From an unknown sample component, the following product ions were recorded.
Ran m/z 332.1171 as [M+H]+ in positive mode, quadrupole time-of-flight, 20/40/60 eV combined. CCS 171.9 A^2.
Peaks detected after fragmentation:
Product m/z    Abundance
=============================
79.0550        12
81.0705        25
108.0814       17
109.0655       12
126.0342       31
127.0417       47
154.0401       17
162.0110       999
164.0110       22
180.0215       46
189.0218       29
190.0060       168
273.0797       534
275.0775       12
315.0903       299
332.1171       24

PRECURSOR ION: C17H19ClN3O2+
FORMULA: C17H18ClN3O2
SMILES: NC(=O)CC1CCCCN1C(=O)c1nc2ccccc2cc1Cl
